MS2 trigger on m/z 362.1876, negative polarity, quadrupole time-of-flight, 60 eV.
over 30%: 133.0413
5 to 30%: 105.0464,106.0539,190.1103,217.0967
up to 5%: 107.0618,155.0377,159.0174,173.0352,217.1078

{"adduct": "[M-H]-", "formula": "C22H25N3O2", "smiles": "C(C(=O)Nc1ccc(NC(=O)CC(C)C)cc1)c1cn(C)c2ccccc12"}
